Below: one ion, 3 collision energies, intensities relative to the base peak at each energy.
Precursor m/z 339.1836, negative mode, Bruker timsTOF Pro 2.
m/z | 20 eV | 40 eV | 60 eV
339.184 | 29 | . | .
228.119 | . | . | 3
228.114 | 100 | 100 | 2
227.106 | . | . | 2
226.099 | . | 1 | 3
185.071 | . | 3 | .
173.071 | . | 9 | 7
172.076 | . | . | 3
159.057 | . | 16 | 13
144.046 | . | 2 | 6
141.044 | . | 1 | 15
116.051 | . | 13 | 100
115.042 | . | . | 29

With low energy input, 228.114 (C13H14N3O-) is the prominent product ion; with high energy input, 116.051 (C8H6N-) is.
How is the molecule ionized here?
[M-H]-
Label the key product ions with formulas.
228.114 C13H14N3O-; 159.057 C9H7N2O-; 141.044 C9H5N2-; 116.051 C8H6N-; 115.042 C8H5N-
Elemental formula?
C19H24N4O2
What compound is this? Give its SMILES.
O=C(CCN1CCN(C(=O)c2cccc3cc[nH]c23)CC1)NC1CC1
